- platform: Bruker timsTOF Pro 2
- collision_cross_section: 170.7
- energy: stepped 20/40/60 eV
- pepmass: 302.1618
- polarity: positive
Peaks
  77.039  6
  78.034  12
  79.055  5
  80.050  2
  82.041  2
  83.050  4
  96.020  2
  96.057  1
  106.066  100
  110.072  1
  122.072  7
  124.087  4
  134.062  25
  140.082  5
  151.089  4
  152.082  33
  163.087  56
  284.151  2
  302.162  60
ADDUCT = [M+H]+
NEUTRAL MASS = 301.1539
FORMULA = C15H19N5O2
SMILES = CCc1cccnc1C(=O)NCC1CCOC1c1ncn[nH]1
